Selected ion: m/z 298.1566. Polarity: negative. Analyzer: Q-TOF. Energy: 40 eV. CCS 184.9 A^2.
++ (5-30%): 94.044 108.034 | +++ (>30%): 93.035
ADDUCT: [M-H]-
CANDIDATE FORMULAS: C9H23ClFN7O (+0.7 ppm), C17H21N3O2 (+1.7 ppm), C12H21F4N3O (+6.0 ppm), C15H20F3N3 (+9.8 ppm); 23 CHNOPSFCl formulas within 10 ppm
FORMULA: C17H21N3O2
FRAGMENTS: 108.034 C5H4N2O-; 94.044 C6H6O-; 93.035 C6H5O-
SMILES: Cc1cc(C(=O)N2CCC(COc3ccccc3)CC2)[nH]n1
